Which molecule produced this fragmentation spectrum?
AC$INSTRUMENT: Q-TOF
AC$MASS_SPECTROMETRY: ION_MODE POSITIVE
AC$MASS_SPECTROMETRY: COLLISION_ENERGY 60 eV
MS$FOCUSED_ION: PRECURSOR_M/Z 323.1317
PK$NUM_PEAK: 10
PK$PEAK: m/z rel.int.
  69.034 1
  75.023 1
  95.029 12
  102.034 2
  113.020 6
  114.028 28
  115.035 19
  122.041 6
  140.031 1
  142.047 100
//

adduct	[M+H]+
neutral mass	322.1241
precursor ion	C15H17F2N4O2+
formula	C15H16F2N4O2
groups	amide, tertiary amine, benzene ring, aryl fluoride
smiles	CN(CC(=O)Nc1cc(F)cc(F)c1)Cc1noc(C2CC2)n1
